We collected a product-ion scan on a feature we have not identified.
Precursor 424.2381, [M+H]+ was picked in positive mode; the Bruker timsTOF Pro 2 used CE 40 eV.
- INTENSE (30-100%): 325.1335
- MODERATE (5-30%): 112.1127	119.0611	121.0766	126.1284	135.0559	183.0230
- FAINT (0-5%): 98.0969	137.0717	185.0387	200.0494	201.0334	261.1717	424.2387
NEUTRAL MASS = 423.2304
PRECURSOR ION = C20H34N5O3S+
FORMULA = C20H33N5O3S
SMILES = C1C(CCNS(=O)(=O)c2ccc(NCCN3CCC(C)CC3)nc2)CC(=O)N1C
